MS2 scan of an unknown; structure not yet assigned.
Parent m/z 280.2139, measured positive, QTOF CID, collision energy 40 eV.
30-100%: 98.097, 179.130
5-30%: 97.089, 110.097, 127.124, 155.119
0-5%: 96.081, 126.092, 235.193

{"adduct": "[M+H]+", "formula": "C14H25N5O", "smiles": "CC1(C(N)=O)CCCCN1Cc1ncnn1C(C)(C)C"}
